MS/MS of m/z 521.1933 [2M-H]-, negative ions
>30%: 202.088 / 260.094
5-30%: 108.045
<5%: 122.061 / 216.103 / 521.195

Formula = C14H15NO4
Smiles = C1=CCC(C(=O)Nc2cccc(OCC(=O)O)c2)C1
Name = 2-[3-(cyclopent-3-ene-1-amido)phenoxy]acetic acid
Instrument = Bruker timsTOF Pro 2
Collision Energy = 20/40/60 eV combined
Ccs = 211.9
